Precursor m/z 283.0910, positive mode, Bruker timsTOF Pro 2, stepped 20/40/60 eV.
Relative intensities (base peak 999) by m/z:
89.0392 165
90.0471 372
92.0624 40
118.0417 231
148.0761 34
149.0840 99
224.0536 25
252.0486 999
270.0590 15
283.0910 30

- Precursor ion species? [M+H]+
- Which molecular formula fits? C16H14N2OS
- Compound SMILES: c1(C(=O)NC)cccc(CSc2cccc(C#N)c2)c1
- Known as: 3-{[(3-cyanophenyl)sulfanyl]methyl}-N-methylbenzamide
